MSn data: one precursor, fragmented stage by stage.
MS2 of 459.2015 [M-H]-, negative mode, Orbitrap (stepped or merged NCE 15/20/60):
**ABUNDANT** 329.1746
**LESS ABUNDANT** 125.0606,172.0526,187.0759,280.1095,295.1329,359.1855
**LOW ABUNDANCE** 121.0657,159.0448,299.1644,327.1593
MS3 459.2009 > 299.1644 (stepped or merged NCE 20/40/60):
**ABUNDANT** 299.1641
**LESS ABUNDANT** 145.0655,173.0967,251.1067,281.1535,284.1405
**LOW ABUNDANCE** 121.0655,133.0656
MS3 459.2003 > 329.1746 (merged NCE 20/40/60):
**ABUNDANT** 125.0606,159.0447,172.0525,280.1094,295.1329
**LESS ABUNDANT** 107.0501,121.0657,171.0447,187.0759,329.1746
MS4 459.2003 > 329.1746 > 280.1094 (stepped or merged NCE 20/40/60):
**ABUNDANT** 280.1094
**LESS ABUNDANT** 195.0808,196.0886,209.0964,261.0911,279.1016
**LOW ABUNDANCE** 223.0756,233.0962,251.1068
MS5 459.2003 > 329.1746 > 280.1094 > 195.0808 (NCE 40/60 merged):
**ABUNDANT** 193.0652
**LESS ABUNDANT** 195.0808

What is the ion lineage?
C25H31O8- -(C6H8O5)-> C19H23O3-
C25H31O8- -(C5H6O4)-> C20H25O4- -(C2H9O)-> C18H16O3- -(C4H5O2)-> C14H11O-
FORMULA	C25H32O8
CLASS	Steroids and steroid derivatives / Pregnane steroids
SMILES	CC12C=CC(=O)C=C1CCC1C2C(O)CC2(C)C1CCC2(O)C(=O)COC(=O)CCC(=O)O
NAME	Prednisolone hemisuccinate
